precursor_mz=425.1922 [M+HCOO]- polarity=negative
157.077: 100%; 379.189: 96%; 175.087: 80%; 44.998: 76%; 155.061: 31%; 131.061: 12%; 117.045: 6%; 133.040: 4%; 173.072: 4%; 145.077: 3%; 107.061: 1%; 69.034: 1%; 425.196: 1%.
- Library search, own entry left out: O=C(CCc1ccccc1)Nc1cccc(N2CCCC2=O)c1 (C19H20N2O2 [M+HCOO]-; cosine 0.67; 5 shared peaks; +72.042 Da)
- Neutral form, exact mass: 380.1961
- Empirical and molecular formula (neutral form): C20H24N6O2
- Present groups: lactam; urea; benzene ring; piperidine; pyrimidine
- Please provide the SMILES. c1(N2CCCC(NC(=O)Nc3ccccc3N3CCCC3=O)C2)ncccn1
- MS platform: Orbitrap ID-X
- Which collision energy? merged NCE 15/20/60
